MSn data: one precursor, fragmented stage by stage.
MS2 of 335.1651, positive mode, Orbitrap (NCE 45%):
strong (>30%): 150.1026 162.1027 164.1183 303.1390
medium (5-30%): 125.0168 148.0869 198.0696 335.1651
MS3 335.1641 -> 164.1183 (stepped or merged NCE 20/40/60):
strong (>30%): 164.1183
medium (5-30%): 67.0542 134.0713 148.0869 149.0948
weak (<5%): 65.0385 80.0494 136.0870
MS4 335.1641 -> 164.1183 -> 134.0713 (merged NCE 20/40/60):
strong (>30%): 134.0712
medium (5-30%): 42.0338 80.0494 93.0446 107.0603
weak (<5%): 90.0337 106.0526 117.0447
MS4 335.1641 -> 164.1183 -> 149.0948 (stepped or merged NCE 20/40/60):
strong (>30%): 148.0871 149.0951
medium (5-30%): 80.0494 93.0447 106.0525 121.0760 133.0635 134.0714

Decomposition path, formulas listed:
C15H23N6OS+ -(C6H9N3OS)-> C9H14N3+ -(C2H6)-> C7H8N3+
C15H23N6OS+ -(C6H9N3OS)-> C9H14N3+ -(CH3)-> C8H11N3+
Adduct	[M+H]+
Formula	C15H22N6OS
Smiles	CCc1c(C)ncnc1N1CCN(c2nc(COC)ns2)CC1
